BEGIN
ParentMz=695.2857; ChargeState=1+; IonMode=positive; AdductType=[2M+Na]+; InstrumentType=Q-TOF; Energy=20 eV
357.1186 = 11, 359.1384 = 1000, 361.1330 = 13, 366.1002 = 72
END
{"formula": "C20H20N2O3", "precursor_ion": "C40H40N4NaO6+"}
